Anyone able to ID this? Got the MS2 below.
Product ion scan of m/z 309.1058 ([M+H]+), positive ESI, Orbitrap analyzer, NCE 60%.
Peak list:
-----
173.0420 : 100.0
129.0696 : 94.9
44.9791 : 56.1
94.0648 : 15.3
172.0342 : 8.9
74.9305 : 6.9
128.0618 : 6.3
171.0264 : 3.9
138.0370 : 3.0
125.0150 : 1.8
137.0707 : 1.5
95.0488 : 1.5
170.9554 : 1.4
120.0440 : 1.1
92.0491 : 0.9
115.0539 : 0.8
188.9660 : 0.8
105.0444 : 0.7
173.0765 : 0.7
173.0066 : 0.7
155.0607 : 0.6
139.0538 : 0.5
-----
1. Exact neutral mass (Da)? 308.0983
2. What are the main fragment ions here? 173.0420 C11H9S+, 172.0342 C11H8S+, 171.0264 C11H7S+, 94.0648 C6H8N+
3. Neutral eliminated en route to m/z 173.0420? C7H8N2O
4. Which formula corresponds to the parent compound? C18H16N2OS
5. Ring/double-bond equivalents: 12
6. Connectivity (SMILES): O=C(NCc1ccccc1-c1ccsc1)Nc1ccccc1
7. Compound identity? 1-phenyl-3-(2-(thiophen-3-yl)benzyl)urea
